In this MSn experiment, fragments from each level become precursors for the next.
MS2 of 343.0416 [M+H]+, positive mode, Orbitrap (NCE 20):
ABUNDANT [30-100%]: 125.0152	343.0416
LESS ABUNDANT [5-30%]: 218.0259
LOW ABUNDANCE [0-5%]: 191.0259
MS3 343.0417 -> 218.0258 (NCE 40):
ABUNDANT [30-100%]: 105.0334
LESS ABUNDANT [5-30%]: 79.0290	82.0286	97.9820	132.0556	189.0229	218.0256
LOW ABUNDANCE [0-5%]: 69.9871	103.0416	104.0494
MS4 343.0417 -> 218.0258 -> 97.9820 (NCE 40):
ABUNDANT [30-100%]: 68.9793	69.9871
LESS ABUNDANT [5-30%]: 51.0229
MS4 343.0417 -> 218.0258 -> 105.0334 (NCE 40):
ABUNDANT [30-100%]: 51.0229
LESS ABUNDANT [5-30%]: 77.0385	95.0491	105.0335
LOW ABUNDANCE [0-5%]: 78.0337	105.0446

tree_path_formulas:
C16H12ClN4OS+ -(C7H6Cl)-> C9H6N4OS+
Question: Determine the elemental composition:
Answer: C16H11ClN4OS
Question: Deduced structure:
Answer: Clc1cccc(CSc2nnc3ccc(-c4ccco4)nn23)c1
